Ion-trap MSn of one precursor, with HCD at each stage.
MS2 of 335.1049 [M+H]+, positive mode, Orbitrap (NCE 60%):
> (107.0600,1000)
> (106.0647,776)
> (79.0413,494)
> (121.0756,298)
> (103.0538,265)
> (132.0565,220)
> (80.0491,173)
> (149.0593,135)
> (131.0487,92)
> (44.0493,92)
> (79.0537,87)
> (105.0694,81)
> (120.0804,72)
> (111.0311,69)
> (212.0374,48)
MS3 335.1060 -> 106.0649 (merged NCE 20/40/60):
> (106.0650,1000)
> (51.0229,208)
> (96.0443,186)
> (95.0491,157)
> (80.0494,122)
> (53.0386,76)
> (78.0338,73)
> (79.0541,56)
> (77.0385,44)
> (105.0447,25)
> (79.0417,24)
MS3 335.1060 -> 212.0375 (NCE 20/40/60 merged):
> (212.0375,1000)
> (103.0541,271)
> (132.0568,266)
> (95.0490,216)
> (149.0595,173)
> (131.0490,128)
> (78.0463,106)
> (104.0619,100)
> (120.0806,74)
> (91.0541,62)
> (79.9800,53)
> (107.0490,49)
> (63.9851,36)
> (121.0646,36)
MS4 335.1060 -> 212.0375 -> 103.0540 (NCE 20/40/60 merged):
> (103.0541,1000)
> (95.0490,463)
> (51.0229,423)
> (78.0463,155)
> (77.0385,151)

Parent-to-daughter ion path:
C16H19N2O4S+ -(C9H11NO4S)-> C7H8N+
C16H19N2O4S+ -(C7H9NO)-> C9H10NO3S+ -(CH3NO3S)-> C8H7+
Which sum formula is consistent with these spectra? C16H18N2O4S. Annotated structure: CCc1ccc(S(=O)(=O)NC(C)c2cccnc2)cc1C(=O)O.
